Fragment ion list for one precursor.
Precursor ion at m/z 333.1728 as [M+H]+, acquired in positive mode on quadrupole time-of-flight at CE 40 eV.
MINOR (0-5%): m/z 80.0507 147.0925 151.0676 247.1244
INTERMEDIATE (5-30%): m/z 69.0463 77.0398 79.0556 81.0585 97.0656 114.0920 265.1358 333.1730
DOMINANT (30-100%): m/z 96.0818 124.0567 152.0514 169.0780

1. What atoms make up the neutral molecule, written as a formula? C17H21FN4O2
2. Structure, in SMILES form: O=C(CCc1cncc(F)c1)NC1CC(Cn2ccnc2)CC1O
